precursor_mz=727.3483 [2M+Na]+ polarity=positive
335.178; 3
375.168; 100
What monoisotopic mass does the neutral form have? 352.1787. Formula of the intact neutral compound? C21H24N2O3. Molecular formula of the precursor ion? C42H48N4NaO6+. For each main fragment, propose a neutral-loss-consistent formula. 375.168 C21H24N2NaO3+. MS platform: Bruker timsTOF Pro 2. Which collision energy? 20/40/60 eV combined. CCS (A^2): 254.9.
